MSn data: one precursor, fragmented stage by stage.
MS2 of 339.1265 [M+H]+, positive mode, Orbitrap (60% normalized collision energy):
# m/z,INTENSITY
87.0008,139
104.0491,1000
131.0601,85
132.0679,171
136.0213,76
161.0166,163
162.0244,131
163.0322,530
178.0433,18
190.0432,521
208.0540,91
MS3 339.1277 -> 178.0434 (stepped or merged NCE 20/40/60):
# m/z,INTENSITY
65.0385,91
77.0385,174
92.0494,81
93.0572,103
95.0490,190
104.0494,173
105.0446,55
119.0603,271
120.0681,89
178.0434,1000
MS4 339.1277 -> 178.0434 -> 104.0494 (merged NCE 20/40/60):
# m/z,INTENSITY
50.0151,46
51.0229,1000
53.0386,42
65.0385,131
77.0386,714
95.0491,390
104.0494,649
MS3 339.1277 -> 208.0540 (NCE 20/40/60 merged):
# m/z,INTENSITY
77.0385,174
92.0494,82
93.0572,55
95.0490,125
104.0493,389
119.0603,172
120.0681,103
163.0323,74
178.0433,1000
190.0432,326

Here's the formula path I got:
C18H19N4OS+ -(C10H11NO)-> C8H8N3S+ -(CH2N2S)-> C7H6N+
Predicted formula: C18H18N4OS. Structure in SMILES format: c1cccc(-n2ncnc2SCC(=O)Nc2cccc(CC)c2)c1. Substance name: N-(3-ethylphenyl)-2-[(1-phenyl-1H-1,2,4-triazol-5-yl)sulfanyl]acetamide.
